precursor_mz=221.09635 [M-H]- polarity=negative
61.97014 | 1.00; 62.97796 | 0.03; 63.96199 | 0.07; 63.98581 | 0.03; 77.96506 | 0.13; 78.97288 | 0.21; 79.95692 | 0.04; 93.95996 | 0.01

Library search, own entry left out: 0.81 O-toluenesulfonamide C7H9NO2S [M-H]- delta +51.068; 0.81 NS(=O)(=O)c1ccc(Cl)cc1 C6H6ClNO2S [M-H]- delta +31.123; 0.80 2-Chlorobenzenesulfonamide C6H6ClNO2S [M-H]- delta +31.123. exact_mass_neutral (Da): 222.1038. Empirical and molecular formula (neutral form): C8H18N2O3S. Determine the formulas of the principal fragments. 79.95692 O3S-, 63.98581 H2NOS-, 62.97796 HNOS-, 61.97014 NOS-. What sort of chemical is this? Organic acids and derivatives > Carboxylic acids and derivatives > Amino acids, peptides, and analogues. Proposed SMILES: CCCCS(=N)(=O)CCC(N)C(=O)O. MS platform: Orbitrap ID-X. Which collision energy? NCE 60.
